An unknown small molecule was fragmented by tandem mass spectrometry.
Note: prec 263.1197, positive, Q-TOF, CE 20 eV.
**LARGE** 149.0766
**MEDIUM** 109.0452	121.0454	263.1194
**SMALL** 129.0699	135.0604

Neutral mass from [M+H]+: 263.1197 - 1.0073 = 262.1124 Da.
17 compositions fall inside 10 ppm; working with C14H15FN2O2 (+2.5 ppm; RDBE 8).
Major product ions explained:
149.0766 C10H10F+, loss of C4H6N2O2
121.0454 C8H6F+, loss of C6H10N2O2
109.0452 C7H6F+, loss of C7H10N2O2; fluorobenzyl
Fragment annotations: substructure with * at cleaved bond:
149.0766 *C1(c2cccc(F)c2)CCC1
The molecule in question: 5-[1-(3-fluorophenyl)cyclobutyl]-3-(methoxymethyl)-1,2,4-oxadiazole (C14H15FN2O2), SMILES COCc1noc(C2(c3cccc(F)c3)CCC2)n1.
Caveat: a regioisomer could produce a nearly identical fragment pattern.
